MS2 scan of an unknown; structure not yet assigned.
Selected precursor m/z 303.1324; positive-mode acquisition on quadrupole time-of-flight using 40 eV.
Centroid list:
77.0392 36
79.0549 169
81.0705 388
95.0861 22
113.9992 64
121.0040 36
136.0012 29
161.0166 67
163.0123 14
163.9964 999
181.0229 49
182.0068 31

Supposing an [M+H]+ ion, M works out to 303.1324 - 1.0073 = 302.1251 Da.
Candidates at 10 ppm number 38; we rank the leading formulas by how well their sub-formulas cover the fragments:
C14H17F3N2O2 +3.0 ppm, 98%
C9H23N2O7P +2.8 ppm, 57%
C9H23FN4O2S2 +1.6 ppm, 52%
C9H15FN8O3 0.0 ppm, 38%
C19H20ClF +4.5 ppm, 38%
C14H17F3N2O2 (+3.0 ppm, RDBE 6) gives the best fit to the product ions.
Explaining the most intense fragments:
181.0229 C5H4F3N2O2+, loss of C9H14
163.9964 C5HF3NO2+, loss of C9H17N
161.0166 C5H3F2N2O2+, loss of C9H15F
121.0040 C5HN2O2+, loss of C9H17F3
81.0705 C6H9+, loss of C8H9F3N2O2
Rough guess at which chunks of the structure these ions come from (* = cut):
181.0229 *NC(=O)c1ncoc1C(F)(F)F
163.9964 *C(=O)c1ncoc1C(F)(F)F
121.0040 *CNC(=O)c1ncoc1*
Best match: O=C(NCC1(C2CCC2)CCC1)c1ncoc1C(F)(F)F [C14H17F3N2O2]
